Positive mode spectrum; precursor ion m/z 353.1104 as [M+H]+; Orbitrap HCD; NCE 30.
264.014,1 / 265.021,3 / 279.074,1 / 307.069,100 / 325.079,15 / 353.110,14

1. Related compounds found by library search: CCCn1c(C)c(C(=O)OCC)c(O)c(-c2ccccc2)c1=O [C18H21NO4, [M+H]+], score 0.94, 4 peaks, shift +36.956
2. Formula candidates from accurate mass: C14H20Cl2F2N4 (-0.5 ppm), C15H20N4O2S2 (+1.0 ppm), C13H24Cl2F2O4 (+3.3 ppm), C14H16F4N2O4 (-4.2 ppm); 57 CHNOPSFCl formulas within 5 ppm
3. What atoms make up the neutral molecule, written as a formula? C15H20N4O2S2
4. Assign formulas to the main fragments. 325.079 C13H17N4O2S2+, 307.069 C13H15N4OS2+
5. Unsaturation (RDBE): 8
6. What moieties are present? ester; thioether; thiophene; pyrimidine
7. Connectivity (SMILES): CCCCN1CNc2c(C(=O)OCC)sc3nc(SC)nc1c23
